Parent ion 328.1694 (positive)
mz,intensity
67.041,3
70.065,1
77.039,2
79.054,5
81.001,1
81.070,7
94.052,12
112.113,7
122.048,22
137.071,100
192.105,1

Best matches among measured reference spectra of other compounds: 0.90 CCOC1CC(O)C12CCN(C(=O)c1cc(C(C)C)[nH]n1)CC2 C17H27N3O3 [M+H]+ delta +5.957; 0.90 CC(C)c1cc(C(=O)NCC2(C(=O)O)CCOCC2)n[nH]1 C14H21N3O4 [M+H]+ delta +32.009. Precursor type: [M+H]+. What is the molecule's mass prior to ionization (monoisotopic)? 327.1617. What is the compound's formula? C15H25N3O3S. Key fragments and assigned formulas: 137.071 C7H9N2O+; 122.048 C6H6N2O+; 94.052 C5H6N2+. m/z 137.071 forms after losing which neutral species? C8H17NO2S. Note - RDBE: 5. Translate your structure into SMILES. CC(C)c1cc(C(=O)N(C)C2CCCCC2S(C)(=O)=O)n[nH]1. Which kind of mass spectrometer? Bruker timsTOF Pro 2. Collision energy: 60 eV. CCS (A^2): 176.6.
